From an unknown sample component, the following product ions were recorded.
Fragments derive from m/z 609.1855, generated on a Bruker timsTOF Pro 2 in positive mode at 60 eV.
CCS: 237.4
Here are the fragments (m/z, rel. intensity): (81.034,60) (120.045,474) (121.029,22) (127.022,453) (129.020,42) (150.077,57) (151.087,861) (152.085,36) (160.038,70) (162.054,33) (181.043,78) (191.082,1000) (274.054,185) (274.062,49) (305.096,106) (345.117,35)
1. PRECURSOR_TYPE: [2M+H]+
2. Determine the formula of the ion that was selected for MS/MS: C30H33N4O6S2+
3. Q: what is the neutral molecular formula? C15H16N2O3S
4. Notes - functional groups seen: amide, thioether, benzene ring, furan
5. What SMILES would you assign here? CNC(=O)c1ccc(NC(=O)CSc2ccoc2C)cc1
